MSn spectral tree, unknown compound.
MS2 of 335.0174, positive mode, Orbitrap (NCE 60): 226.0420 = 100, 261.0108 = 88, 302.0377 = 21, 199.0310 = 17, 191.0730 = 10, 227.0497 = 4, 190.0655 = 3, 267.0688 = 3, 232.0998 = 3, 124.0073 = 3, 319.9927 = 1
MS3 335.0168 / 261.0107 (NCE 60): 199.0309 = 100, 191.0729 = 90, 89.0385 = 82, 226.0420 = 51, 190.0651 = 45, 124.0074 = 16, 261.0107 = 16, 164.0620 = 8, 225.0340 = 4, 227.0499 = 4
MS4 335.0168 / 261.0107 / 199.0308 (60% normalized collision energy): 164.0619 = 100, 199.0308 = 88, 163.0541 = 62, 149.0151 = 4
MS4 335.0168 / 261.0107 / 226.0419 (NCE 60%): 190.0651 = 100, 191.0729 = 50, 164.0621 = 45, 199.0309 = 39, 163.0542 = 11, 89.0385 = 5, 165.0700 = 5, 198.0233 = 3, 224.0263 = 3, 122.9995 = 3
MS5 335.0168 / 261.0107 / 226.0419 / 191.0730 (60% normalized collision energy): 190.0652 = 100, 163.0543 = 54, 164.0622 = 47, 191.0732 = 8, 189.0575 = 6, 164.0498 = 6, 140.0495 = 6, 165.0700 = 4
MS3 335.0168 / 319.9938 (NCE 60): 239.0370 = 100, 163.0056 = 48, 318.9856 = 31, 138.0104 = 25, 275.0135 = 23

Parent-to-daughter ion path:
C16H13Cl2N2S+, minus C2H4NS gives C14H9Cl2N+, minus Cl gives C14H9ClN+, minus Cl gives C14H9N+
C16H13Cl2N2S+, minus CH3 gives C15H10Cl2N2S+
Question: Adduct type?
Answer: [M+H]+
Question: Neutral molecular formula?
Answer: C16H12Cl2N2S
Question: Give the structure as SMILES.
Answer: CN1C(=S)CN=C(c2ccccc2Cl)c2cc(Cl)ccc21
